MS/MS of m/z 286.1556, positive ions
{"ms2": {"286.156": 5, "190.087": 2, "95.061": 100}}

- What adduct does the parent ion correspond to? [M+H]+
- Neutral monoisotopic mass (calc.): 285.1477
- Formula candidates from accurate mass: C11H22F3N3S (-1.2 ppm), C16H19N3O2 (+2.1 ppm), C15H24ClNO2 (-4.3 ppm); 21 CHNOPSFCl formulas within 10 ppm
- What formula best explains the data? C16H19N3O2
- Determine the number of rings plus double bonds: 9
- Tentative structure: Cn1cc(CN2CCC(C(=O)O)(c3ccccc3)C2)cn1
- Which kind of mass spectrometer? Bruker timsTOF Pro 2
- Collision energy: 20 eV
- Collision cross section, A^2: 168.4
